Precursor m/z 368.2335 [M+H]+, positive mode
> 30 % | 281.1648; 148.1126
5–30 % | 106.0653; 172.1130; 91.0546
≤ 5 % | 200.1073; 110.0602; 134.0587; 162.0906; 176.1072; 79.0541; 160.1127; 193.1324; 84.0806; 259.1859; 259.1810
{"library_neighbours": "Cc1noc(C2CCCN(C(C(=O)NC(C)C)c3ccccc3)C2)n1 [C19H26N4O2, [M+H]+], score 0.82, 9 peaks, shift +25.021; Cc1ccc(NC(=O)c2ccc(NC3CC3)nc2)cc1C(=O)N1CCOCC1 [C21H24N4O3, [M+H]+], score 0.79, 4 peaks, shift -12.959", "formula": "C22H29N3O2", "fragments": "281.1648 C18H21N2O+; 172.1130 C12H14N+; 148.1126 C10H14N+; 106.0653 C7H8N+; 91.0546 C7H7+", "diagnostic_ions": "91.0546 = benzyl/tropylium", "rdbe": "10", "name": "2-{4-[(3-methylpyridin-4-yl)oxy]piperidin-1-yl}-2-phenyl-N-(propan-2-yl)acetamide", "smiles": "Cc1cnccc1OC1CCN(C(C(=O)NC(C)C)c2ccccc2)CC1", "instrument": "Bruker timsTOF Pro 2", "collision_energy": "40 eV", "ccs": "196.5"}
